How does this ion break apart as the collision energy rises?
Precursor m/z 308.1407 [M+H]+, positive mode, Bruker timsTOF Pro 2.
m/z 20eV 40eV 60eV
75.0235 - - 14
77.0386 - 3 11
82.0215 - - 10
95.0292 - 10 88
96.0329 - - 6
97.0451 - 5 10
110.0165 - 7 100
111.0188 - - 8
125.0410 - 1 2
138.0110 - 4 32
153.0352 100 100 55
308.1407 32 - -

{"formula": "C15H18FN3O3", "smiles": "COc1ccc(F)cc1C(=O)N1CCC2C(C1)NC(=O)N2C"}
